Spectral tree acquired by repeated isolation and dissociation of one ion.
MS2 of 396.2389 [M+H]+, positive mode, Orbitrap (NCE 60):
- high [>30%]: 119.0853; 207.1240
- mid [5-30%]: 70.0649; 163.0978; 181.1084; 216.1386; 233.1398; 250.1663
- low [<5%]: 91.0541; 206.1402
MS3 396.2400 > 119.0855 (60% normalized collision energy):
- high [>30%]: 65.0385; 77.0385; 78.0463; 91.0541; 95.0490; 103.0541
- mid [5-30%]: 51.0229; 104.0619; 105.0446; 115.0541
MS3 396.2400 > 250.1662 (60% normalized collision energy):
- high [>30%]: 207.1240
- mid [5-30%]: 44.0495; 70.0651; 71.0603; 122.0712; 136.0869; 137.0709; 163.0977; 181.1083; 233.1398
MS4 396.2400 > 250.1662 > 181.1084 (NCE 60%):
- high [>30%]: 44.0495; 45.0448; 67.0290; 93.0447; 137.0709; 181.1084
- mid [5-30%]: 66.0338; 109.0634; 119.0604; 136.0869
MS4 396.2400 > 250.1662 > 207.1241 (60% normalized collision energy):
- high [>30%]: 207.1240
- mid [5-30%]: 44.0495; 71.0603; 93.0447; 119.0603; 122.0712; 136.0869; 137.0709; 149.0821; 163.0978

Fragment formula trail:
C22H30N5O2+ -(C13H19N5O2)-> C9H11+
C22H30N5O2+ -(C10H10O)-> C12H20N5O+ -(C4H7N)-> C8H13N4O+
C22H30N5O2+ -(C10H10O)-> C12H20N5O+ -(C2H5N)-> C10H15N4O+
From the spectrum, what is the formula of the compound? C22H29N5O2. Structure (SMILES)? CCc1cccc(CC(=O)N2CCN(c3cc(N4CCOCC4)ncn3)CC2)c1.
